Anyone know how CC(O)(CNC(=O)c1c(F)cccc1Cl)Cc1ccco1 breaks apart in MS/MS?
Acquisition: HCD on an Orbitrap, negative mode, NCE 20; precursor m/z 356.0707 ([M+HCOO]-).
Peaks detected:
  180.0657 / 100
  44.9977 / 53
  310.0641 / 37 C15H14ClFNO3-
  41.9980 / 23 CNO-
  98.0242 / 11 C4H4NO2-
  128.9908 / 7 C6H3ClF-
  228.0224 / 4 C13H7ClNO-
  290.0578 / 3 C15H13ClNO3-
